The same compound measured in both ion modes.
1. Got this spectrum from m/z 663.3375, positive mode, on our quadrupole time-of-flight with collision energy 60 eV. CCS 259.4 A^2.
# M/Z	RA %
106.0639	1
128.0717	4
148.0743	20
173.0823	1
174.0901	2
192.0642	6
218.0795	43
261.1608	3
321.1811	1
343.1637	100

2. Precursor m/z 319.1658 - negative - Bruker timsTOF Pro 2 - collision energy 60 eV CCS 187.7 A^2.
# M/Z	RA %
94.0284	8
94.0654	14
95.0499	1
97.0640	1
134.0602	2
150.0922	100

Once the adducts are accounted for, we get 320.1741 from 663.3375 as [2M+Na]+; 320.1731 from 319.1658 as [M-H]-.
From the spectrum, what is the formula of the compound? C17H24N2O4. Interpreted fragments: from the [2M+Na]+ precursor, 343.1637 C17H24N2NaO4+, 192.0642 C8H11NNaO3+, 148.0743 C7H11NNaO+, 128.0717 C6H10NO2+. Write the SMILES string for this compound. C(=O)(c1noc2c1CC(C)(C)CC2)N1CCCCC1CC(=O)O.
